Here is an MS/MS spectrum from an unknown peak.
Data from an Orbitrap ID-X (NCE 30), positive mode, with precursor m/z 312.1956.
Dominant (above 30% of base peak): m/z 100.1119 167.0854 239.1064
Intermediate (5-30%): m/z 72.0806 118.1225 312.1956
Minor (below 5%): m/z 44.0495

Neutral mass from [M+H]+: 312.1956 - 1.0073 = 311.1883 Da.
Filtering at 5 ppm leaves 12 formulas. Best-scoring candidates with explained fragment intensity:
C10H23F2N7O2 +0.6 ppm, 58%
C20H25NO2 -0.7 ppm, 100%
C11H27FN5O2P -1.0 ppm, 100%
C12H29N3O4S +1.4 ppm, 35%
C12H27ClFN5O -1.6 ppm, 58%
Parsimony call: C20H25NO2 (-0.7 ppm, RDBE 9) beats C11H27FN5O2P, which covers the fragments equally but needs more heteroatom kinds.
My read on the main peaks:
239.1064 C16H15O2+, loss of diethylamine (C4H11N)
167.0854 C13H11+, loss of C7H15NO2
118.1225 C6H16NO+, loss of C14H10O
100.1119 C6H14N+, loss of C14H12O2
72.0806 C4H10N+, loss of C16H16O2
Class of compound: Benzenoids > Benzene and substituted derivatives > Diphenylmethanes
Thus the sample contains adiphenine (C20H25NO2), drawn as CCN(CC)CCOC(=O)C(c1ccccc1)c1ccccc1.
